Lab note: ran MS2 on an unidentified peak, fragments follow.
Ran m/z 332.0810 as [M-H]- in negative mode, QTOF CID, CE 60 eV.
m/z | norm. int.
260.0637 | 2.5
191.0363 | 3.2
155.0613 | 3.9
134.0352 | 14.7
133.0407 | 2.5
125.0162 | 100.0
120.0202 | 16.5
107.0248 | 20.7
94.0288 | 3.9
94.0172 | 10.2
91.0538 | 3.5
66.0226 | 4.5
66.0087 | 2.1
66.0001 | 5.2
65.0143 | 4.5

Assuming [M-H]-, subtracting the adduct gives 332.0810 + 1.0073 = 333.0883 Da for the neutral.
Mass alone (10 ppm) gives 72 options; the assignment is C16H16ClN3O3, error +0.8 ppm, RDBE 10.
Assign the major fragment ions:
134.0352 C6H4N3O-, loss of C10H11ClO2
125.0162 C7H6Cl-, loss of C9H9N3O3
120.0202 C5H2N3O-, loss of C11H13ClO2
107.0248 C5H3N2O-, loss of C11H12ClNO2
66.0001 C3NO-, loss of C13H15ClN2O2
Substructures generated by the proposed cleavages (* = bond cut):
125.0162 *Cc1ccccc1Cl
120.0202 *Cn1cc(C(=O)N*)cn1
107.0248 *Cn1cc(C(*)=O)cn1
Answer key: 1-{1-[(2-chlorophenyl)methyl]-1H-pyrazole-4-amido}cyclobutane-1-carboxylic acid (C16H16ClN3O3); SMILES O=C(NC1(C(=O)O)CCC1)c1cnn(Cc2ccccc2Cl)c1
